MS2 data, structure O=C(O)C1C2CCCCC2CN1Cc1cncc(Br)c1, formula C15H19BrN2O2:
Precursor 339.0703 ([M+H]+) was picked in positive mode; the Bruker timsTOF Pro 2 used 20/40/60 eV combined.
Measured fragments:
90.0345 9 C6H4N+
91.0421 12 C6H5N+
142.9498 17
168.1026 15 C9H14NO2+
169.9607 86 C6H5BrN+
293.0656 78 C14H18BrN2+
339.0705 100 C15H20BrN2O2+
